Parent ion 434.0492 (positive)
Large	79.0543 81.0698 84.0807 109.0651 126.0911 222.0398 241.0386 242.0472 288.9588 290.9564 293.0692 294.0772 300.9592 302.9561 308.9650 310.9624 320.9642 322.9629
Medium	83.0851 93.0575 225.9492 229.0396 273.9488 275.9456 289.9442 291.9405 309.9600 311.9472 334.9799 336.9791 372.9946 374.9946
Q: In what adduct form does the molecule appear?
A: [M+H]+
Q: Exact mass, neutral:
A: 433.0413
Q: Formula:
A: C17H16BrF4N3O
Q: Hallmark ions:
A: 84.0807 = tetrahydropyridinium (piperidine type)
Q: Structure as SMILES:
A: NC(=O)CC1CCN(c2cc(C(F)(F)F)nc3c(F)cc(Br)cc23)CC1
Q: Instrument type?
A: Bruker timsTOF Pro 2
Q: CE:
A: 60 eV
Q: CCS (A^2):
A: 186.8
